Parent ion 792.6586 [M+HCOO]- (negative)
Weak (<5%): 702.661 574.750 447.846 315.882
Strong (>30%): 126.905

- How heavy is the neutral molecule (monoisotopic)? 747.6602
- Anyone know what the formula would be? C14H8I4O4
- Best-matching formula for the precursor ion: C15H9I4O6-
- Annotated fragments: 702.661 C13H7I4O2-, 126.905 I-
- Which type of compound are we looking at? Benzene and substituted derivatives / Diphenylethers
- Identified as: Tetrac
- What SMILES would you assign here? O=C(O)Cc1cc(I)c(Oc2cc(I)c(O)c(I)c2)c(I)c1
- Which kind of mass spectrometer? Orbitrap ID-X
- Energy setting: NCE 15
